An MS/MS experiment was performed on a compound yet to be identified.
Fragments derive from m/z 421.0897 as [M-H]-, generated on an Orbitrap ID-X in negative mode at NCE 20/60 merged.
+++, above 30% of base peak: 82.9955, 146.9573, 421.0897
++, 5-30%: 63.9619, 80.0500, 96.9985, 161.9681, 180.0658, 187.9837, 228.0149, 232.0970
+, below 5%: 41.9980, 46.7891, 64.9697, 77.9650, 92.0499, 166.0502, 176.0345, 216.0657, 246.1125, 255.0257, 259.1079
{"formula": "C19H22N2O5S2", "groups": "amide; methoxy; sulfonamide; benzene ring; piperidine; pyrrolidine; thiophene", "smiles": "COc1cc(OC)cc(C(=O)N2CC3CC2CC3NS(=O)(=O)c2cccs2)c1"}
